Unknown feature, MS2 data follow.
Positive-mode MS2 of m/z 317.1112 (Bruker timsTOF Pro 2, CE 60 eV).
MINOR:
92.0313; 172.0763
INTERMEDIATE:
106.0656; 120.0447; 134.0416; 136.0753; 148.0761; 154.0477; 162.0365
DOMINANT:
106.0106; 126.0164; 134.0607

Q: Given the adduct [M+H]+, what is the neutral mass? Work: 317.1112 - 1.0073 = 316.1039 Da.
61 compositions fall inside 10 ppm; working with C14H15F3N2O3 (+1.4 ppm; RDBE 7).
Interpretation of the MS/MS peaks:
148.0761 C9H10NO+, loss of C5H6F3NO2
134.0416 C5H6F2NO+, loss of C9H10FNO2
126.0164 C3H3F3NO+, loss of C11H13NO2
106.0656 C7H8N+, loss of C7H8F3NO3
106.0106 C3H2F2NO+, loss of C11H14FNO2
Portions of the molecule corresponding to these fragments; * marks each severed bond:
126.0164 *C(=O)NCC(F)(F)F
The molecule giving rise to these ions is O=C(CCC(=O)N1CCOc2ccccc21)NCC(F)(F)F (C14H15F3N2O3).
